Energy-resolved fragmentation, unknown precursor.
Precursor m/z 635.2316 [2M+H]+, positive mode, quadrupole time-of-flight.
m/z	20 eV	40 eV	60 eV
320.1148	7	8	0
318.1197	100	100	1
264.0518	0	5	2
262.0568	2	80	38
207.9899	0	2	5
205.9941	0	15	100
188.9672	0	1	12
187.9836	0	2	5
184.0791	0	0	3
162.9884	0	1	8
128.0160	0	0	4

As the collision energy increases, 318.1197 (C14H24NO3S2+) gives way to 205.9941 (C6H8NO3S2+) as the dominant ion.
{"fragments": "318.1197 C14H24NO3S2+, 262.0568 C10H16NO3S2+, 205.9941 C6H8NO3S2+, 188.9672 C6H5O3S2+", "formula": "C14H23NO3S2", "smiles": "CCC(C)N(C(=O)c1cc(S(C)(=O)=O)cs1)C(C)CC", "name": "N,N-bis(butan-2-yl)-4-methanesulfonylthiophene-2-carboxamide"}
